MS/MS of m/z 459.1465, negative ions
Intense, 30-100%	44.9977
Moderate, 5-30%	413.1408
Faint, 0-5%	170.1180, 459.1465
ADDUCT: [M+HCOO]-
FORMULA: C20H28Cl2N2O3
FRAGMENTS: 413.1408 C20H27Cl2N2O3-; 170.1180 C9H16NO2-
SMILES: CC(C)(CNC(=O)N1CCOC2(CCOCC2)CC1)c1ccc(Cl)c(Cl)c1
INSTRUMENT: Orbitrap ID-X
COLLISION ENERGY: NCE 15%
